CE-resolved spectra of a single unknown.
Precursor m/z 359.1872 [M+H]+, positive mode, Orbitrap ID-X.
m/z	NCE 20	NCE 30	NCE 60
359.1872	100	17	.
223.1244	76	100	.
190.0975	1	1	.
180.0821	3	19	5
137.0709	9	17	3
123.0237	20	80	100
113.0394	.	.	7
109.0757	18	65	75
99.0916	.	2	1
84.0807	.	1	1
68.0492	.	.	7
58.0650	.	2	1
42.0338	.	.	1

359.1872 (C19H24FN4O2+) dominates at low energy and 123.0237 (C7H4FO+) at high energy.
Fragments	223.1244 C12H16FN2O+, 180.0821 C10H11FNO+, 137.0709 C7H9N2O+, 123.0237 C7H4FO+, 109.0757 C6H9N2+
Formula	C19H23FN4O2
Smiles	Cc1n[nH]c(C)c1CC(=O)N1CCCN(C(=O)c2ccc(F)cc2)CC1
